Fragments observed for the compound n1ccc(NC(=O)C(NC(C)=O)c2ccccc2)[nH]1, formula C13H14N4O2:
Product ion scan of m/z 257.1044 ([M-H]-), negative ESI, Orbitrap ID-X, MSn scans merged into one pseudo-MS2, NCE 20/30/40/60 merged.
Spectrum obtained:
strong (>30%): 108.020 215.094
medium (5-30%): 41.998 52.019 82.041 148.077 174.056 257.104
weak (<5%): 104.051 132.046 146.061
